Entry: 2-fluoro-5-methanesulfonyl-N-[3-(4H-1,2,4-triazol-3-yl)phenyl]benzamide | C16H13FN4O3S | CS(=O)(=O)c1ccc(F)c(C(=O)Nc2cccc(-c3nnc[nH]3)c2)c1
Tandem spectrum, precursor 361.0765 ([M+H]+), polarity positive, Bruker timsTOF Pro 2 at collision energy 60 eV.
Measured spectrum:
123.0248 (100), 122.0169 (48), 95.0305 (34), 201.0025 (33), 94.0226 (23), 187.0650 (4), 117.0461 (3), 144.0553 (3), 110.0165 (3), 74.0165 (2)
